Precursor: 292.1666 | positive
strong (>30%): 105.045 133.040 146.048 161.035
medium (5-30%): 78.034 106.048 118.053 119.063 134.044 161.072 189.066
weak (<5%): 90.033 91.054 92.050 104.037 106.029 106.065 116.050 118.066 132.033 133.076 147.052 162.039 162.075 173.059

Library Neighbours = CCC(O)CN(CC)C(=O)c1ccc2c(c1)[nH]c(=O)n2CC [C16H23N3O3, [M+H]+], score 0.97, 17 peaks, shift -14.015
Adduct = [M+H]+
Neutral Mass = 291.1583
Formula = C15H21N3O3
Precursor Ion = C15H22N3O3+
Smiles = CCN(CCOC)C(=O)c1ccc2c(c1)[nH]c(=O)n2CC
Instrument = Bruker timsTOF Pro 2
Collision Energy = 60 eV
Ccs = 171.1
